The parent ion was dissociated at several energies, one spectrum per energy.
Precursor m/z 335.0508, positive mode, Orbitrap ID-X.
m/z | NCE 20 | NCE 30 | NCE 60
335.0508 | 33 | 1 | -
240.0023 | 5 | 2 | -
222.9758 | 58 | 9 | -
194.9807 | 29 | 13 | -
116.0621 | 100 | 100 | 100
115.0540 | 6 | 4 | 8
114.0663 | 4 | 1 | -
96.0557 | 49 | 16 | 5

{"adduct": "[M+H]+", "fragments": "222.9758 C10H8BrO+, 194.9807 C9H8Br+, 116.0621 C9H8+, 96.0557 C4H6N3+", "formula": "C14H15BrN4O", "smiles": "CC(NC(=O)C1(c2cccc(Br)c2)CC1)c1ncn[nH]1"}
